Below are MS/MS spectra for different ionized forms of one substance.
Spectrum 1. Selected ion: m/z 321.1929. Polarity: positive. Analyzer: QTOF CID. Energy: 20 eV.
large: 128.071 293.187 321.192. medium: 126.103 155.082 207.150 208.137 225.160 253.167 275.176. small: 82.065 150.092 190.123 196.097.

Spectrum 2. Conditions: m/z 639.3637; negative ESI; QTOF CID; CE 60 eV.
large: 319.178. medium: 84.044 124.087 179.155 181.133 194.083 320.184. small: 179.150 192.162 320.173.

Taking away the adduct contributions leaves 320.1856 from 321.1929 as [M+H]+; 320.1855 from 639.3637 as [2M-H]-.
Q: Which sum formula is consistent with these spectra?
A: C16H24N4O3
Q: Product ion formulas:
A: from the [M+H]+ precursor, 253.167 C12H21N4O2+, 128.071 C6H10NO2+, 126.103 C6H12N3+
Q: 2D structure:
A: CC(C)(C)c1cn(C2CC(C(=O)O)CC2NC(=O)C2CC2)nn1
